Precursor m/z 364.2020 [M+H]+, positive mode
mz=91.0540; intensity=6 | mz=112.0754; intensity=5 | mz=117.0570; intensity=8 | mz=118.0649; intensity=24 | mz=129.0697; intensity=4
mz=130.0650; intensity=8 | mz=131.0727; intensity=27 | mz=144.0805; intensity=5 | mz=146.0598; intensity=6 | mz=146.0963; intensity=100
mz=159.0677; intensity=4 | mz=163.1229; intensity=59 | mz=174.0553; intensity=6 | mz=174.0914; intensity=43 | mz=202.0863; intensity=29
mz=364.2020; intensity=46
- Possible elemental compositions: C22H25N3O2 (+0.1 ppm), C12H23F2N9O2 (+1.2 ppm), C10H28F2N7O3P (-3.3 ppm); 23 CHNOPSFCl formulas within 5 ppm
- Formula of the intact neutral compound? C22H25N3O2
- Identify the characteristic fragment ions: 130.0650 = indolylmethyl (quinolinium)
- Substructures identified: amide; benzene ring; pyridine; indole
- Structure, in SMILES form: CCOc1cccc2[nH]cc(CC(=O)NCC3(c4ccccn4)CCC3)c12
- MS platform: Orbitrap ID-X
- Collision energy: merged NCE 20/30/60
